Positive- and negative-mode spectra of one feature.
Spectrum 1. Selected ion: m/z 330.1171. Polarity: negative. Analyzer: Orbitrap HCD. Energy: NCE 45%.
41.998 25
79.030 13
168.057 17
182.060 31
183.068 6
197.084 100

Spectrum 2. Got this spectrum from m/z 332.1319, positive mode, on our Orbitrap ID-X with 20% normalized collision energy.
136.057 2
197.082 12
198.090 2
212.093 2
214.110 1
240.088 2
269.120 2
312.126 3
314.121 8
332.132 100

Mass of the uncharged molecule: 331.1244 from 330.1171 as [M-H]-; 331.1246 from 332.1319 as [M+H]+.
Anyone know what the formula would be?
C16H15F2N5O
Which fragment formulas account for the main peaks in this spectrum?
from the [M-H]- precursor, 197.084 C11H9N4-; 183.068 C10H7N4-; 182.060 C10H6N4-; 168.057 C10H6N3-; 41.998 CNO-
What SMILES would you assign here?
Cn1nc(-c2ccccc2)c2c(NC(=O)C3CC3C(F)F)[nH]nc21
